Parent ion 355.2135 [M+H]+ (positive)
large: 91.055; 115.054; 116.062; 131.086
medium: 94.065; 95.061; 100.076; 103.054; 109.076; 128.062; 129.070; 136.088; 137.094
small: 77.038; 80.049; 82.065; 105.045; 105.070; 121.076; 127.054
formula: C20H26N4O2
fragments: 131.086 C10H11+; 116.062 C9H8+; 91.055 C7H7+
diagnostic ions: 100.076 = methylene-morpholinium; 91.055 = benzyl/tropylium
smiles: Cn1cc(C2(C)CN(C(=O)NCc3ccc(C4CC4)cc3)CCO2)cn1
instrument: Bruker timsTOF Pro 2
collision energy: 60 eV
ccs: 177.6
